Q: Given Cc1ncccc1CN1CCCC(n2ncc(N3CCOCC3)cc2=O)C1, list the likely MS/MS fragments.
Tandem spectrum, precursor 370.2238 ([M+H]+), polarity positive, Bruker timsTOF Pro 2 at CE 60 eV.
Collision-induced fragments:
Big peaks, over 30%: 106.0659
Mid-size peaks, 5 to 30%: 182.0931 / 79.0555 / 77.0399
Small peaks, up to 5%: 189.1394 / 108.0816 / 84.0819
Collision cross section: 193.4
